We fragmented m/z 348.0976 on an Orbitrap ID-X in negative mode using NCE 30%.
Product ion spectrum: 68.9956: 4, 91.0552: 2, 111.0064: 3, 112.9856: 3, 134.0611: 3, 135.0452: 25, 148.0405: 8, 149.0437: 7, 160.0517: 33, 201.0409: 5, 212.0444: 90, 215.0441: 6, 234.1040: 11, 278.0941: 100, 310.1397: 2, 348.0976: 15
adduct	[M-H]-
formula	C17H14F3N3O2
smiles	Cc1cccc(C(=O)N2N=C(c3ccncc3)CC2(O)C(F)(F)F)c1
